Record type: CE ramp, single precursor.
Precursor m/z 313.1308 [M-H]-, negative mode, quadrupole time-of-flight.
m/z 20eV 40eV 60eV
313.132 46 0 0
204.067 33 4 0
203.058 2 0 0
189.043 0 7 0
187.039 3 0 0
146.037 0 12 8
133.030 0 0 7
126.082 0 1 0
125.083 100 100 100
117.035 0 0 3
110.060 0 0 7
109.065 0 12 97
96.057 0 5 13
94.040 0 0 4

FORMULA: C16H18N4O3
SMILES: c1(CC)nc(CNC(=O)Cc2coc3cc(OC)ccc23)n[nH]1
NAME: N-[(5-ethyl-1H-1,2,4-triazol-3-yl)methyl]-2-(6-methoxy-1-benzofuran-3-yl)acetamide
